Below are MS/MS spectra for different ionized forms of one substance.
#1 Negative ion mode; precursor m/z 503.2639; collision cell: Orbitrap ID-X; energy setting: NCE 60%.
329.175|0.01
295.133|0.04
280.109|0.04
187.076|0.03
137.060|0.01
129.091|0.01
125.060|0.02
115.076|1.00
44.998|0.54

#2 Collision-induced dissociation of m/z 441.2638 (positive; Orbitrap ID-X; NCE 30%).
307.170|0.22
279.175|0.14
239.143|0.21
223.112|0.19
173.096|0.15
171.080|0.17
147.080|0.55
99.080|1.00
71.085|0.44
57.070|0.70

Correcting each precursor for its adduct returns 458.2657 from 503.2639 as [M+HCOO]-, 458.2671 from 441.2638 as [M+H-H2O]+.
{"formula": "C27H38O6", "fragments": "from the [M+H-H2O]+ precursor, 307.170 C21H23O2+; 147.080 C10H11O+; 99.080 C6H11O+; 71.085 C5H11+; 57.070 C4H9+", "class": "Lipids and lipid-like molecules > Steroids and steroid derivatives > Pregnane steroids", "smiles": "CC(C)(C)CC(=O)OCC(=O)C1(O)CCC2C3CCC4=CC(=O)C=CC4(C)C3C(O)CC21C", "name": "prednisolone tebutate"}
